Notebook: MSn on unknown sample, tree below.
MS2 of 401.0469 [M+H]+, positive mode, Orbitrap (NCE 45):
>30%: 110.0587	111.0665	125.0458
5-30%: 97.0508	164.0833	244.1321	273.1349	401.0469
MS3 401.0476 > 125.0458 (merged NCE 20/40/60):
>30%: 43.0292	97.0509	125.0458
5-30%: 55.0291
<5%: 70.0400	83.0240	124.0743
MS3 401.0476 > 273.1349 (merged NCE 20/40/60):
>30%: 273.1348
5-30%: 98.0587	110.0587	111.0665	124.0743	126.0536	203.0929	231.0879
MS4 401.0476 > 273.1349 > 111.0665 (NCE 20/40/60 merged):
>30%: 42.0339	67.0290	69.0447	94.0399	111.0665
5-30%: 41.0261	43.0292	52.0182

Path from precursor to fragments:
C14H18IN4O2+ -(C10H13IO)-> C4H5N4O+
C14H18IN4O2+ -(HI)-> C14H17N4O2+ -(C10H10O2)-> C4H7N4+
1. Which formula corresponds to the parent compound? C14H17IN4O2
2. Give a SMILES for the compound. c1(Oc2cc(I)c(OC)cc2C(C)C)cnc(N)nc1N
